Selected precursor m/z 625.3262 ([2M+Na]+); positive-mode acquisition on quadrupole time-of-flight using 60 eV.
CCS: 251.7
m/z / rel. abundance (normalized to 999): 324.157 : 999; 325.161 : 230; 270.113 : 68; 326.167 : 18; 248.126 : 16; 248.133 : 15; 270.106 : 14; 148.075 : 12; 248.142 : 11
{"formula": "C18H23NO3", "groups": "amide, benzene ring, pyrrolidine", "name": "7-[2-(cyclopropylmethoxy)benzoyl]-2-oxa-7-azaspiro[4.4]nonane", "smiles": "O=C(c1ccccc1OCC1CC1)N1CCC2(CCOC2)C1"}
